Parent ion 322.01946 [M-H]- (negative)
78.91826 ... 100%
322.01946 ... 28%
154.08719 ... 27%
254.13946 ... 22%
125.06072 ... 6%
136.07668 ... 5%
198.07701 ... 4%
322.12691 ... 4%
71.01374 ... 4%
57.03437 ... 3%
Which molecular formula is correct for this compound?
C13H14BrN3O2
Top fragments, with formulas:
136.07668 C8H10NO-, 78.91826 Br-
Functional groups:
carboxylic acid; aniline nitrogen; benzene ring; pyrazole; aryl bromide
In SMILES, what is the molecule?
O=C(O)c1cc(Br)cc(NCCCn2cccn2)c1
Which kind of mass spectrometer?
Orbitrap ID-X, MSn scans merged into one pseudo-MS2
Which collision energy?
stepped or merged NCE 20/30/40/60
